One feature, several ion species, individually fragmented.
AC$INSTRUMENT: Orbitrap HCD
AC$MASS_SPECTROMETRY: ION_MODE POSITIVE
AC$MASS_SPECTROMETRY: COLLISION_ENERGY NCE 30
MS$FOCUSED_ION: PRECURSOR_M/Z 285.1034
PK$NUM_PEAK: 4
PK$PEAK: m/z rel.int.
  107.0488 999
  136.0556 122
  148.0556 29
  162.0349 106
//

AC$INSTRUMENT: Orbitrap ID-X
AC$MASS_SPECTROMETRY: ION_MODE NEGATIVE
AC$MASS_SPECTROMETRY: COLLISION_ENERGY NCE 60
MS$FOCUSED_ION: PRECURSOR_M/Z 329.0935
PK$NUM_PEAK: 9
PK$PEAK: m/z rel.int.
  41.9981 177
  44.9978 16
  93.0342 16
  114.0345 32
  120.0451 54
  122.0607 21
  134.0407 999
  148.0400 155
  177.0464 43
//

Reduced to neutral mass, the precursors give 284.0961 from 285.1034 as [M+H]+; 284.0953 from 329.0935 as [M+HCOO]-.
{"formula": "C16H13FN2O2", "fragments": "from the [M+H]+ precursor, 162.0349 C9H5FNO+; 136.0556 C8H7FN+; 107.0488 C7H7O+", "smiles": "O=C(NCc1cccc(O)c1)c1cc2cc(F)ccc2[nH]1"}
